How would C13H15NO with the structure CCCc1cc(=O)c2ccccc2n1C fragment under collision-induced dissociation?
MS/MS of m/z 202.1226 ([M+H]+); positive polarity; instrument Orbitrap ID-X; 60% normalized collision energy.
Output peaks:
104.062 3
130.065 5
131.049 9
132.057 17
144.081 8
158.060 18
160.076 4
172.076 7
173.084 100
202.123 13
